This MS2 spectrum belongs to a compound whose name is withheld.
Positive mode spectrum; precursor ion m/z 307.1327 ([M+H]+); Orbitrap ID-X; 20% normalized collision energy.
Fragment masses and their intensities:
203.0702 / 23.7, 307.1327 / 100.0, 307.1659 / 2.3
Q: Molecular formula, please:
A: C20H18O3
Q: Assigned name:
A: lonchocarpin
Q: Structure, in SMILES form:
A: C1=CC(C)(C)Oc2ccc(C(=O)C=Cc3ccccc3)c(O)c21
